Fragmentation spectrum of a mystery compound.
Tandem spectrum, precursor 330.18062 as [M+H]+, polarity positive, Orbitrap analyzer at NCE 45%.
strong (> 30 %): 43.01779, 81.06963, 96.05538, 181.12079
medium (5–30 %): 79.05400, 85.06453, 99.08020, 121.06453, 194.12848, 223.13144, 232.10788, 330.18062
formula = C18H23N3O3
smiles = Cc1ccccc1OCC(=O)Nc1cnn(CC2CCCCO2)c1
